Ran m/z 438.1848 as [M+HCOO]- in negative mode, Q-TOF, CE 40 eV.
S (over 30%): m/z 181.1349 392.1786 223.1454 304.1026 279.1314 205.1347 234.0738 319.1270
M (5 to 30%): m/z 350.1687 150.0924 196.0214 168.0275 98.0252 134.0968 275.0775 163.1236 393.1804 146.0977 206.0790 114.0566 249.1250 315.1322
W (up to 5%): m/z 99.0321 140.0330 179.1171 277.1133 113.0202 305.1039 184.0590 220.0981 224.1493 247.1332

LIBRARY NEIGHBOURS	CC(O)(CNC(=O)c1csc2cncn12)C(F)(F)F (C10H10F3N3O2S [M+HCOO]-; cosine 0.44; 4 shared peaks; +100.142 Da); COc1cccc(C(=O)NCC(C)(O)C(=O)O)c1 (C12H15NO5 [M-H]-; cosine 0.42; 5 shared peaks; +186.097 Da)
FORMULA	C20H25F2N3O3
SMILES	CC(=O)NCC12CC(C(=O)NCc3cc(F)cc(F)c3)(C1)C1(CCNCC1)O2
